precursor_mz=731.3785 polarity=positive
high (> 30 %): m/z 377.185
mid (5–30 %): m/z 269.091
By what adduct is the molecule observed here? [2M+Na]+. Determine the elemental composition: C21H26N2O3. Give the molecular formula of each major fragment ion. 269.091 C13H14N2NaO3+. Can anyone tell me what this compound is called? {bicyclo[2.2.1]heptan-2-yl}methyl 2-acetamido-3-(1H-indol-3-yl)propanoate. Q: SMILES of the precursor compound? CC(=O)NC(Cc1c[nH]c2ccccc12)C(=O)OCC1CC2CCC1C2. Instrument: Bruker timsTOF Pro 2. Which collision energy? stepped 20/40/60 eV. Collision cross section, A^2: 271.4.
